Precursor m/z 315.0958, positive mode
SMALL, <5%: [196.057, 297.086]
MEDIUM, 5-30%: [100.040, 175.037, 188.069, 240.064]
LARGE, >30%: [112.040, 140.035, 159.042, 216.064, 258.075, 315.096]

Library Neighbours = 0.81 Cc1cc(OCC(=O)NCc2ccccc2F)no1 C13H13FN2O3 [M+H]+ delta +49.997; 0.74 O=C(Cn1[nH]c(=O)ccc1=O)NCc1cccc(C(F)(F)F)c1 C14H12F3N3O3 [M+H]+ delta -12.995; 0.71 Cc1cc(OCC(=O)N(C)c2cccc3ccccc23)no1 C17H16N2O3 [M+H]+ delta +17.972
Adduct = [M+H]+
Formula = C14H13F3N2O3
Precursor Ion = C14H14F3N2O3+
Groups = amide, benzene ring, trifluoromethyl
Smiles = o1nc(OCC(=O)NCc2ccc(C(F)(F)F)cc2)cc1C
Instrument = Bruker timsTOF Pro 2
Collision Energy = 20 eV
Ccs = 170.5
